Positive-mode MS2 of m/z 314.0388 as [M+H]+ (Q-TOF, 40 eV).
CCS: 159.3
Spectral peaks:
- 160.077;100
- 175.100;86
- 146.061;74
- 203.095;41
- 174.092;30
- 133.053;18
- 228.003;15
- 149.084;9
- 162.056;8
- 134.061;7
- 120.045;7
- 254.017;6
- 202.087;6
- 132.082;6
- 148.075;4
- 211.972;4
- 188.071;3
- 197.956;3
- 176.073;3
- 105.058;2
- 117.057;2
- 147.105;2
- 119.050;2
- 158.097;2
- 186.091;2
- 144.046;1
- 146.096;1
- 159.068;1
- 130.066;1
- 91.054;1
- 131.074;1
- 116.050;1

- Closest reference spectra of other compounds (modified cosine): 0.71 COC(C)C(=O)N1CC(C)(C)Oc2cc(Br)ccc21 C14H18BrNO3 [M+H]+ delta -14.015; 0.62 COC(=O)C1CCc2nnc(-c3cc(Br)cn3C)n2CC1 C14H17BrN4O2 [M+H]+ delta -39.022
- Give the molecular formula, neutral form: C13H16BrNO3
- Structural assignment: COC(C)C(=O)N1CC(C)Oc2ccc(Br)cc21
